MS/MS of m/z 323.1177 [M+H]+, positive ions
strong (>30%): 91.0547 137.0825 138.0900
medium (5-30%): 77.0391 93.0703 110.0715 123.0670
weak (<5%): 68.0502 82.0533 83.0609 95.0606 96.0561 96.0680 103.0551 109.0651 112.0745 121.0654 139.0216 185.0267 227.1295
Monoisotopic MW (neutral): 322.1100
Write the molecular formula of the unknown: C14H18N4O3S
Are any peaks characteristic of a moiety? 77.0391 = phenyl
Deduced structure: COc1ccc(C)cc1S(=O)(=O)Nc1nc(C2CC2)nn1C
Instrument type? Bruker timsTOF Pro 2
CE: 40 eV
Collision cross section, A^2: 173.5
